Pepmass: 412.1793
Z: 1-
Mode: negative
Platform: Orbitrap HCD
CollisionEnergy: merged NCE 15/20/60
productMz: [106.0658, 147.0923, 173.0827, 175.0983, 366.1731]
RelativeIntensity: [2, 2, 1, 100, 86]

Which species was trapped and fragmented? [M+HCOO]-. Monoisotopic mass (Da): 367.1808. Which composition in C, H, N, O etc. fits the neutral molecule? C20H22FN5O. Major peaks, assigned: 366.1731 C20H21FN5O-; 175.0983 C9H11N4-. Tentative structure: CC(C)c1nnc2ccc(NC(=O)NC3CC(c4cccc(F)c4)C3)cn12. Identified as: 1-[3-(propan-2-yl)-[1,2,4]triazolo[4,3-a]pyridin-6-yl]-3-[(1r,3r)-3-(3-fluorophenyl)cyclobutyl]urea.
